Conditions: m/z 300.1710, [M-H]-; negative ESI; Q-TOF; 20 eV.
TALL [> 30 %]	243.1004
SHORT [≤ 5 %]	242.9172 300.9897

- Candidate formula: C17H23N3O2
- What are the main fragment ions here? 243.1004 C13H13N3O2-
- Connectivity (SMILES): CCC(C)Oc1ccc(NC(=O)c2ccn(C(C)C)n2)cc1
